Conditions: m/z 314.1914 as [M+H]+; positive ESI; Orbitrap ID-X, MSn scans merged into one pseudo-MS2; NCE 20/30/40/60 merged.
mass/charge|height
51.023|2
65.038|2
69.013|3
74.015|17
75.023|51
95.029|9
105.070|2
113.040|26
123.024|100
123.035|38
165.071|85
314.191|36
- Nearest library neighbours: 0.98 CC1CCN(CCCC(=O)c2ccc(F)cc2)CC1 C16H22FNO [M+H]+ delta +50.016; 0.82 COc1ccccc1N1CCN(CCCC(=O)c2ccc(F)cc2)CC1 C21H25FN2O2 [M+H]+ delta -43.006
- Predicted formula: C20H24FNO
- SMILES: CCN(CCCC(=O)c1ccc(F)cc1)CCc1ccccc1
